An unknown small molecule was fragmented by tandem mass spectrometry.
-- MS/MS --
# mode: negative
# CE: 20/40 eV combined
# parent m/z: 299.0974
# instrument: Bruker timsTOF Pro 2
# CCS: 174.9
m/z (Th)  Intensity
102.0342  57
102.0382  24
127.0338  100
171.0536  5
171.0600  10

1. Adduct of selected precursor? [M-H]-
2. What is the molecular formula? C15H16N4OS
3. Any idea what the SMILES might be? Cc1nc(CNC(=O)NC(C)c2ccc(C#N)cc2)cs1
